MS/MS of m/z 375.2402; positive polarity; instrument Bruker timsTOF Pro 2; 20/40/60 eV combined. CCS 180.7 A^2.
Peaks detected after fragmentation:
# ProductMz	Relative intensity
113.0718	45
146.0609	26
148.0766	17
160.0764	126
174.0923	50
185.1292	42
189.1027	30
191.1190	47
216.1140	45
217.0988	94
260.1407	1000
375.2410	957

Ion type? [M+H]+. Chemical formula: C20H30N4O3. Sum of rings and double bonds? 8. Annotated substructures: tertiary amine, urea, pyridine, piperidine, morpholine. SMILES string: CC1(C)COCCN1CCNC(=O)N1CC2CC(C1)c1cccc(=O)n1C2.
